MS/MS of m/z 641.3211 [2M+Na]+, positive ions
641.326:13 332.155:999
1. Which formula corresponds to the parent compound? C16H21F2N3O
2. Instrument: Bruker timsTOF Pro 2
3. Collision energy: stepped 20/40/60 eV
4. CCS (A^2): 276.1
